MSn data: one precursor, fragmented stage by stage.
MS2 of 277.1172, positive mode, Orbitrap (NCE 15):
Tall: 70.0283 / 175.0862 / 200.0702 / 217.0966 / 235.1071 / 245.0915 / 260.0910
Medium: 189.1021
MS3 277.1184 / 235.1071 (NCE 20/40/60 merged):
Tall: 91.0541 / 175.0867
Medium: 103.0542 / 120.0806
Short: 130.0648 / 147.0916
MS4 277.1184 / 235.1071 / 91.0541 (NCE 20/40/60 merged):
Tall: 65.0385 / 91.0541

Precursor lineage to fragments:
C14H17N2O4+, minus C2H2O gives C12H15N2O3+, minus C5H8N2O3 gives C7H7+
adduct: [M+H-H2O]+
formula: C14H18N2O5
class: Carboxylic acids and derivatives / Amino acids, peptides, and analogues
name: aspartame
smiles: COC(=O)C(Cc1ccccc1)NC(=O)C(N)CC(=O)O
